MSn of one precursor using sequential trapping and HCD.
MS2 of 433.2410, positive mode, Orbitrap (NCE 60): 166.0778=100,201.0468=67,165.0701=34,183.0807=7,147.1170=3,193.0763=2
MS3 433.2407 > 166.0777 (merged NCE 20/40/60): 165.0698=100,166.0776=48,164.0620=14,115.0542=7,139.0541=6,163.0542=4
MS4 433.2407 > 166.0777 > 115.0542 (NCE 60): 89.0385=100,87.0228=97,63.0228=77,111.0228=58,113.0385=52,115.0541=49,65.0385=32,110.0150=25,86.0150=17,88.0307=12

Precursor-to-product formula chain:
C28H34ClN2+ -(C15H24ClN2)-> C13H10+ -(C4H3)-> C9H7+
1. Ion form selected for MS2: [M+H]+
2. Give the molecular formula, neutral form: C28H33ClN2
3. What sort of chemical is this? Diphenylmethanes
4. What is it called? Buclizine
5. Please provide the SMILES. CC(C)(C)c1ccc(CN2CCN(C(c3ccccc3)c3ccc(Cl)cc3)CC2)cc1
